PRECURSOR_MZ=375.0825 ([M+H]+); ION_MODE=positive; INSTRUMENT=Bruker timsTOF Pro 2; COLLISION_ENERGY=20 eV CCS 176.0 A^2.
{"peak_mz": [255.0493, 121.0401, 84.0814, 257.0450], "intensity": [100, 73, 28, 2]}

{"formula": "C17H19BrN4O", "smiles": "O=C(Nc1ccncc1)N1CCCC(Nc2cccc(Br)c2)C1"}
